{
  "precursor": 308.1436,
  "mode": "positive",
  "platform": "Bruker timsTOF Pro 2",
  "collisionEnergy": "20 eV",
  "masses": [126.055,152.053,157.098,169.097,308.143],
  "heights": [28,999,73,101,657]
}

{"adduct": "[M+H]+", "formula": "C15H21N3O2S", "precursor_ion": "C15H22N3O2S+", "smiles": "CN(CCN1C(=O)CCC1=O)Cc1nc2c(s1)CCCC2", "name": "1-(2-{methyl[(4,5,6,7-tetrahydro-1,3-benzothiazol-2-yl)methyl]amino}ethyl)pyrrolidine-2,5-dione"}
